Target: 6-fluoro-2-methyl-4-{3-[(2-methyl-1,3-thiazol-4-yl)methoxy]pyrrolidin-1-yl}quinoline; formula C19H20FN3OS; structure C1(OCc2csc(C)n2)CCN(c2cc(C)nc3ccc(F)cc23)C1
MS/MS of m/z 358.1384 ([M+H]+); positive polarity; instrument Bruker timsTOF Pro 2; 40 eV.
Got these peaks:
MEDIUM, 5-30%	247.1237	246.1149	245.1084	209.1076	202.0915	201.0820	189.0825	70.9951
LARGE, >30%	358.1385	229.1136	112.0217
Ion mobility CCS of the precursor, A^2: 182.3
